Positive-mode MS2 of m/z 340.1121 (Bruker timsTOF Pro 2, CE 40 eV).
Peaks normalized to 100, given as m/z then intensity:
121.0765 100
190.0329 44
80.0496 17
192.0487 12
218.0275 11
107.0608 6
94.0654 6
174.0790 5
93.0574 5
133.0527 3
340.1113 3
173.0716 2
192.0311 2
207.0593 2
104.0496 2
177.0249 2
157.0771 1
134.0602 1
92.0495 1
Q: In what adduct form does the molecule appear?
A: [M+H]+
Q: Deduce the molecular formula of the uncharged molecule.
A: C18H17N3O2S
Q: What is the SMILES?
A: c1(C(=O)N(C)Cc2ccncc2)cnc(-c2ccc(OC)cc2)s1
